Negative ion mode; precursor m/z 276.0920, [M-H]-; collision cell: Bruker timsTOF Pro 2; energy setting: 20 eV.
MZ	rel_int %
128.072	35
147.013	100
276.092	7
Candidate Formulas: C11H19NO5S (+3.2 ppm), C12H20FNOS2 (+8.1 ppm), C11H20ClN3OS (-8.2 ppm); 26 CHNOPSFCl formulas within 10 ppm
Formula: C11H19NO5S
Precursor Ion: C11H18NO5S-
Fragments: 147.013 C5H7O3S-, 128.072 C6H10NO2-
Rdbe: 3
Smiles: CC(C)S(=O)(=O)CC(=O)N1CCCC(C(=O)O)C1
